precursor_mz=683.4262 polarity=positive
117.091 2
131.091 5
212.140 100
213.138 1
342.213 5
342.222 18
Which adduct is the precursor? [2M+H]+
Elemental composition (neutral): C20H27N3O2
Which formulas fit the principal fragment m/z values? 212.140 C10H18N3O2+
Elucidated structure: CC1Cc2ccccc2C1NC(=O)N1CCN(C(=O)C2CCC2)CC1
MS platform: Bruker timsTOF Pro 2
Collision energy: 20 eV
CCS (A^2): 267.9
